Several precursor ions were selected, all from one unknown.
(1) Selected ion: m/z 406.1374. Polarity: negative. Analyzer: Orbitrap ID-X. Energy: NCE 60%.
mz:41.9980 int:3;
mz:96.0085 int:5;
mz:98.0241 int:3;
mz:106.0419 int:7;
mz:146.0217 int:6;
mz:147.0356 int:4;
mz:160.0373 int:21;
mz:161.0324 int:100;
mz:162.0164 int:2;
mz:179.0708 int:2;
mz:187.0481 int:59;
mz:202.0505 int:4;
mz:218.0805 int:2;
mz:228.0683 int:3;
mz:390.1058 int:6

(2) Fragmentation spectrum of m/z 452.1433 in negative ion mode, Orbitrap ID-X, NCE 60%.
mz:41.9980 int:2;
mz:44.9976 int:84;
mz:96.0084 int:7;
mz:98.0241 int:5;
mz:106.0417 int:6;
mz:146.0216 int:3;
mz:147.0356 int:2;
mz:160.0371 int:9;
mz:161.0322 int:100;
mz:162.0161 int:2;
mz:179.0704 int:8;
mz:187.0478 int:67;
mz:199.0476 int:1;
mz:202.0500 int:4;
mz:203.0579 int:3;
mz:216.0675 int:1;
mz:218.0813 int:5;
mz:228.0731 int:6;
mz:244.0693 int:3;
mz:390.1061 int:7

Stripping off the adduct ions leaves 407.1447 from 406.1374 as [M-H]-; 407.1451 from 452.1433 as [M+HCOO]-.
Q: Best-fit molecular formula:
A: C20H20F3N3O3
Q: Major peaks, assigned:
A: from the [M-H]- precursor, 390.1058 C19H15F3N3O3-, 187.0481 C8H6F3N2-, 161.0324 C6H4F3N2-, 160.0373 C7H5F3N-, 146.0217 C6H3F3N-
Q: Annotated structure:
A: COc1ccc(CCC(=O)N2CCN(c3ccnc(C(F)(F)F)c3)C(=O)C2)cc1
